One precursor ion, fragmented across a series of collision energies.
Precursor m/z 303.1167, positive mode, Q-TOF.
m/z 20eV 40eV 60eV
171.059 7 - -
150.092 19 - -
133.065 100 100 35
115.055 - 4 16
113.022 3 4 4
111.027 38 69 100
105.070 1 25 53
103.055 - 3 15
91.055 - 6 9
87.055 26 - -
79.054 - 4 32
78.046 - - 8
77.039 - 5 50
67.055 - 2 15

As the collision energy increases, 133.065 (C9H9O+) gives way to 111.027 (C6H7S+) as the dominant ion.
ADDUCT	[M+H]+
FORMULA	C16H18N2O2S
SMILES	CC(NC(=O)NC1c2ccccc2CC1O)c1cccs1
